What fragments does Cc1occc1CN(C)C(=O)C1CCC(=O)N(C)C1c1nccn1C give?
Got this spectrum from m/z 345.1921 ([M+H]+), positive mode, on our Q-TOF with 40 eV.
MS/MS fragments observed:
95.0498 100
124.0878 11
161.0717 19
163.0869 30
189.0660 40
192.1138 11
194.1293 11
220.1080 45
